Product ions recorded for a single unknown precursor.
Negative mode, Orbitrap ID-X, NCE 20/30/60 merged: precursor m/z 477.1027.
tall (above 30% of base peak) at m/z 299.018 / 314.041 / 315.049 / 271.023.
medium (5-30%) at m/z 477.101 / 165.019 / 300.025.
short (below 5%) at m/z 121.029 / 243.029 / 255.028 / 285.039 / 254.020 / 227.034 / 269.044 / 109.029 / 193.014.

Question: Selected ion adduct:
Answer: [M-H]-
Question: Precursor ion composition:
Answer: C22H21O12-
Question: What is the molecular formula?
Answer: C22H22O12
Question: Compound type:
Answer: Flavonoid glycosides
Question: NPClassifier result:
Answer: Shikimates and Phenylpropanoids / Flavonoids / Flavonols
Question: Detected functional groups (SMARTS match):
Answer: phenol; alcohol; methoxy; glycoside; benzene ring
Question: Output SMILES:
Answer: OC1C(O)C(CO)OC(Oc2c(-c3ccc(O)c(O)c3)oc3cc(OC)cc(O)c3c2=O)C1O
Question: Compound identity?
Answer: Rhamnetin 3-O-
